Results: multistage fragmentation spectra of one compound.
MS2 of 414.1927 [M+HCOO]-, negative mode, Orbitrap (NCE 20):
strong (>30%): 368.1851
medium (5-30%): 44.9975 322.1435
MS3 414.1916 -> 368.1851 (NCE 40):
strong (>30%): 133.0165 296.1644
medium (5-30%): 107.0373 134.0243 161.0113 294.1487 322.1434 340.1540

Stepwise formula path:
C23H28NO6- -(CH2O2)-> C22H26NO4-
Question: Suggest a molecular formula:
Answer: C22H27NO4
Question: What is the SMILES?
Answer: CCOC(=O)c1cc(NC(=O)C(C)c2ccc(CC(C)C)cc2)ccc1O
